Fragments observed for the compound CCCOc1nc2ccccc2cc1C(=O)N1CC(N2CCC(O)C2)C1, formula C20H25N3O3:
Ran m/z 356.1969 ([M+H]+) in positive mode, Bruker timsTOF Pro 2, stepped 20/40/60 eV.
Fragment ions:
dominant (over 30%)	126.0923 [C7H12NO+], 172.0405 [C10H6NO2+], 174.0560 [C10H8NO2+], 214.0873 [C13H12NO2+], 356.1974 [C20H26N3O3+]
intermediate (5 to 30%)	100.0767 [C5H10NO+], 108.0819 [C7H10N+], 116.0504 [C8H6N+], 128.0504 [C9H6N+], 156.0455 [C10H6NO+], 186.0922 [C12H12NO+], 314.1507 [C17H20N3O3+]
minor (up to 5%)	101.0397, 144.1025, 158.0608 [C10H8NO+], 168.0813 [C12H10N+]
Ion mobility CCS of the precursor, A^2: 191.2
